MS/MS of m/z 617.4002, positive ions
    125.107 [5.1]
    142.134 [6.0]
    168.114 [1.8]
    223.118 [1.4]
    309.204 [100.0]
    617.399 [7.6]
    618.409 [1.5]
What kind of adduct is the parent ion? [2M+H]+. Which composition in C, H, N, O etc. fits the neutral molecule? C14H24N6O2. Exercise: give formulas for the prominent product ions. 309.204 C14H25N6O2+, 142.134 C7H16N3+, 125.107 C7H13N2+. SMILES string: COCCn1cc(NC(=O)NCC2CN3CCN2CC3)cn1. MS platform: Bruker timsTOF Pro 2. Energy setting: 40 eV. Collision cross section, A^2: 232.6.
